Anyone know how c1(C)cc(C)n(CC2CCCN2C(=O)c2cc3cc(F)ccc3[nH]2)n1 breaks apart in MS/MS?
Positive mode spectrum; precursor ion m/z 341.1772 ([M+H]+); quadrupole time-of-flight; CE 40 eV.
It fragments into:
84.0810=0.62
134.0401=0.05
146.0966=0.11
148.0561=0.03
162.0355=0.46
180.1503=0.05
245.1092=1.00
Ion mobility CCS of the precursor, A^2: 184.2
